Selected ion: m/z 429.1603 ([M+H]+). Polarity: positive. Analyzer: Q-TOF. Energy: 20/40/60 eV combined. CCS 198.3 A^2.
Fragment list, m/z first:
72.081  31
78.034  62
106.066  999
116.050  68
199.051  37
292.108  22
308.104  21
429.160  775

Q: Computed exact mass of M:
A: 428.1518
Q: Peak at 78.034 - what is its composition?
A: C5H4N+
Q: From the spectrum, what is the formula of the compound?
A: C21H24N4O4S
Q: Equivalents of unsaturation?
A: 12
Q: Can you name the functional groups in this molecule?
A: amide, phenol, sulfonamide, benzene ring, pyridine
Q: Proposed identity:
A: 6-(diethylsulfamoyl)-2-hydroxy-N-[2-(pyridin-2-yl)ethyl]quinoline-4-carboxamide
Q: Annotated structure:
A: CCN(CC)S(=O)(=O)c1ccc2nc(O)cc(C(=O)NCCc3ccccn3)c2c1
